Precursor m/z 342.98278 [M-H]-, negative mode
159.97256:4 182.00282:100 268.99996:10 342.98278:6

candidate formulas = C13H7F3N2O2S2 (-0.1 ppm), C12H10Cl2N4O2S (-0.3 ppm), C10H4Cl2F2N8 (-1.0 ppm), C13H2ClF5N4 (+3.6 ppm); 65 CHNOPSFCl formulas within 5 ppm
formula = C12H10Cl2N4O2S
fragments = 182.00282 C6H4N3O2S-; 159.97256 C6H4Cl2N-
smiles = Cc1n[nH]c(SCC(=O)Nc2c(Cl)cccc2Cl)nc1=O
instrument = Orbitrap ID-X
collision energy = NCE 15%
